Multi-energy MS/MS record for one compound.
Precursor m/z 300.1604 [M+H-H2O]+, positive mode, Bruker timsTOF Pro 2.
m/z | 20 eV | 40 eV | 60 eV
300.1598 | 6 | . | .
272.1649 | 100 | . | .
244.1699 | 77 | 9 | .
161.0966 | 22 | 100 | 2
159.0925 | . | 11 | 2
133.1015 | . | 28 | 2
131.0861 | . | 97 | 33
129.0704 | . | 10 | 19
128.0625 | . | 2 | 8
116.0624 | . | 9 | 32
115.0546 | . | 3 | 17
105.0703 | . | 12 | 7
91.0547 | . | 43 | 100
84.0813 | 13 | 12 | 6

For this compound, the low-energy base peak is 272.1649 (C17H22NO2+) and the high-energy base peak is 91.0547 (C7H7+).
{"fragments": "272.1649 C17H22NO2+, 244.1699 C16H22NO+, 161.0966 C11H13O+, 133.1015 C10H13+, 131.0861 C10H11+, 129.0704 C10H9+, 116.0624 C9H8+, 115.0546 C9H7+", "formula": "C18H23NO4", "smiles": "O=C(O)CC1CN(C(=O)C2(Cc3ccccc3)CCC2)CCO1"}
